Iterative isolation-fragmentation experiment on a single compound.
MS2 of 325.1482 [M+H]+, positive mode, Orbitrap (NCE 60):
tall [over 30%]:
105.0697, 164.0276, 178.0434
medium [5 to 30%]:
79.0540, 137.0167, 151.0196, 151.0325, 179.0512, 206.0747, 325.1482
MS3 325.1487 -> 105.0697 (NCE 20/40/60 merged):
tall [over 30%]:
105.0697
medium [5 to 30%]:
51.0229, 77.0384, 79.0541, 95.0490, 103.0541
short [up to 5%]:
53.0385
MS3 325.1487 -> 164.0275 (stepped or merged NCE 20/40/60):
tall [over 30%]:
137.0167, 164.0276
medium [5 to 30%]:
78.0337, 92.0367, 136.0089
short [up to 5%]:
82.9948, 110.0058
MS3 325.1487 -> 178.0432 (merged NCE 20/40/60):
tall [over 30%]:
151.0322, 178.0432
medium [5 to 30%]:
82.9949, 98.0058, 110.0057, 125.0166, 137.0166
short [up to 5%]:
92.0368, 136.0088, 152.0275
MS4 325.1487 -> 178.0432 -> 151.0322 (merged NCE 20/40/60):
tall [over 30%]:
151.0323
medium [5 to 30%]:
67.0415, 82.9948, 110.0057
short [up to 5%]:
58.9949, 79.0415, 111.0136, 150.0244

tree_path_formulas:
C18H21N4S+ -(C10H12N4S)-> C8H9+
C18H21N4S+ -(C11H15N)-> C7H6N3S+
C18H21N4S+ -(C10H13N)-> C8H8N3S+ -(CHN)-> C7H7N2S+
1. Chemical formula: C18H20N4S
2. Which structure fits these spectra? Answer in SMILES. c1ccc(CCN2CCN(c3nc4cnccc4s3)CC2)cc1
